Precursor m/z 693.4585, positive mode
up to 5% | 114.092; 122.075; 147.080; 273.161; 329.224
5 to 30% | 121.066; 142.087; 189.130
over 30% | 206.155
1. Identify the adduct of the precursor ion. [2M+H]+
2. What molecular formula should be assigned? C20H30N2O3
3. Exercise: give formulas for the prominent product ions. 329.224 C20H29N2O2+; 206.155 C13H20NO+; 142.087 C7H12NO2+; 121.066 C8H9O+; 114.092 C6H12NO+
4. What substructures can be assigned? amide, methoxy, benzene ring
5. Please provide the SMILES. COc1ccc(C2CCCCCN2C(=O)CNC(=O)C(C)(C)C)cc1
6. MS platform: Bruker timsTOF Pro 2
7. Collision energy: 60 eV
8. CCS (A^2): 258.0
